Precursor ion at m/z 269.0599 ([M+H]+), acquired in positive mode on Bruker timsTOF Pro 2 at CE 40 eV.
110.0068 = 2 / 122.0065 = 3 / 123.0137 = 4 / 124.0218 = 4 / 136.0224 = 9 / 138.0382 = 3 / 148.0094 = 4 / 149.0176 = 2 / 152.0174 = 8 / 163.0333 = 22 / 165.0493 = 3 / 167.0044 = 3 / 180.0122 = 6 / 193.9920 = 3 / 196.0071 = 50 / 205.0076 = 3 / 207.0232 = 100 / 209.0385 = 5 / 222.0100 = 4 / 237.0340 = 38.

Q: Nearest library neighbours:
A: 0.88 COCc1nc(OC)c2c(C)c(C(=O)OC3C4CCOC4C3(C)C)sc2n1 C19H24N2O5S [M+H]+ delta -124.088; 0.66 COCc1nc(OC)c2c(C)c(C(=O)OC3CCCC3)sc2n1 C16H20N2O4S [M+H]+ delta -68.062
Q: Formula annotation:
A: C11H12N2O4S
Q: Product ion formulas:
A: 237.0340 C10H9N2O3S+, 209.0385 C9H9N2O2S+, 207.0232 C9H7N2O2S+, 163.0333 C8H7N2S+, 148.0094 C7H4N2S+
Q: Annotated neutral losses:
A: CH4O (methanol) to 237.0340
Q: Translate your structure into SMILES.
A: COCc1nc(OC)c2c(C)c(C(=O)O)sc2n1
